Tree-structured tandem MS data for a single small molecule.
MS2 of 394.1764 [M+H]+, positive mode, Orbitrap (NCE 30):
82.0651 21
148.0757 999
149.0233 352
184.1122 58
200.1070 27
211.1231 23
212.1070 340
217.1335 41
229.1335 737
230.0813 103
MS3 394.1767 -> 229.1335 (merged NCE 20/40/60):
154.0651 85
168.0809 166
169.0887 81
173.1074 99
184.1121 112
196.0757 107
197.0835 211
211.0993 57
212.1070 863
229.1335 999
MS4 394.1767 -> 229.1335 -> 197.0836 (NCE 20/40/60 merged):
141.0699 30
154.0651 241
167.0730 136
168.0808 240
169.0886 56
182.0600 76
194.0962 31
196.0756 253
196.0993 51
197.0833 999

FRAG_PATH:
C22H24N3O4+ -(C8H7NO3)-> C14H17N2O+ -(CH6N)-> C13H11NO+
Give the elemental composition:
C22H23N3O4
Putative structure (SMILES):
Cc1ccc2c(c1)C(=O)NC1(CCN(C(=O)c3ccc4c(c3)OCO4)CC1)N2C
